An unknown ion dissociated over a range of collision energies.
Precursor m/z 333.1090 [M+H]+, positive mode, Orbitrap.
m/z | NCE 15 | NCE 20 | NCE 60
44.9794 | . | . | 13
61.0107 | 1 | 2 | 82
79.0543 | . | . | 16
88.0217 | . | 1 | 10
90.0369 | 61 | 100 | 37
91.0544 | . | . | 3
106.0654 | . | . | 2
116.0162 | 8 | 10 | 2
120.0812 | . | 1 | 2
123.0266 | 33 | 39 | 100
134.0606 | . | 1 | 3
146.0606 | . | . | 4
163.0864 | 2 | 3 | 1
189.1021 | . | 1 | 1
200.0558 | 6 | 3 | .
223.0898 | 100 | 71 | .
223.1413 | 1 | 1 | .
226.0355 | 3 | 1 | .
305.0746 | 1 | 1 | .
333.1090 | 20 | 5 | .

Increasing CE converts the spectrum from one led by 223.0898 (C11H15N2OS+) to one led by 123.0266 (C7H7S+).
Fragment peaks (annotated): 223.0898 C11H15N2OS+, 123.0266 C7H7S+, 116.0162 C4H6NOS+, 90.0369 C3H8NS+, 79.0543 C6H7+, 61.0107 C2H5S+, 44.9794 CHS+. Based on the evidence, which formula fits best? C17H20N2OS2. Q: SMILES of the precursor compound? Cc1ccccc1NC(=O)N1CCSC(c2cccs2)CC1.
